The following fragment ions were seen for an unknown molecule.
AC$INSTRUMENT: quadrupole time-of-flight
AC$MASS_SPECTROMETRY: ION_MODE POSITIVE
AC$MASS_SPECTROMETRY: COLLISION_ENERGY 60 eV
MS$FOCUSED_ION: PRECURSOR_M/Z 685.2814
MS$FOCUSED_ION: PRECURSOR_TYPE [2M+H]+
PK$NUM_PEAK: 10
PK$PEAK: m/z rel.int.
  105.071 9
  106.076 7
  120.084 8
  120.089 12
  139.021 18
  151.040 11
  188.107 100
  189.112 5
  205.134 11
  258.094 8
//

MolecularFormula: C19H19FN2O3. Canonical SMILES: O=C(NCc1ccccc1CN1CCCC1=O)c1c(O)cccc1F.
